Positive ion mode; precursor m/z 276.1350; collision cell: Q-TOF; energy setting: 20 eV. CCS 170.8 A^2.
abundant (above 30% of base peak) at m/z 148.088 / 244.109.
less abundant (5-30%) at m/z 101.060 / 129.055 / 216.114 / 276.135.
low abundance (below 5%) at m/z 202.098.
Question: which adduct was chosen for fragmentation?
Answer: [M+H]+
Question: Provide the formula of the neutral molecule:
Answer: C14H17N3O3
Question: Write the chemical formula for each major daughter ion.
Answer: 244.109 C13H14N3O2+, 216.114 C12H14N3O+, 148.088 C8H10N3+
Question: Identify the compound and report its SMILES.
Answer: COC(=O)CCCC(=O)Nc1cc(C)c2cn[nH]c2c1
